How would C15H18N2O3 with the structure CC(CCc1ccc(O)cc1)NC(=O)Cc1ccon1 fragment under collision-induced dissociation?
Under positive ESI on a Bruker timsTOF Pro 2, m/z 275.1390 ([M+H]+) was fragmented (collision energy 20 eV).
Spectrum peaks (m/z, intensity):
107.0495: 100.0
110.0240: 30.6
127.0508: 38.1
149.0965: 10.5
275.1393: 13.0
Ion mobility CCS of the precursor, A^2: 157.9
